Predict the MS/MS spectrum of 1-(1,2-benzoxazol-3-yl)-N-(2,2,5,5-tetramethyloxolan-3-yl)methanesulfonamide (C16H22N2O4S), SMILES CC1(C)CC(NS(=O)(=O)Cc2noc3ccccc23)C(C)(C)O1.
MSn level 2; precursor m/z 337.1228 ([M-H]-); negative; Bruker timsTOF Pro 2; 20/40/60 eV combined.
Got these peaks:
large (above 30% of base peak): m/z 118.030 / 273.161 / 337.122
medium (5-30%): m/z 93.034 / 134.061 / 289.155
small (below 5%): m/z 106.042 / 206.085
CCS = 188.2
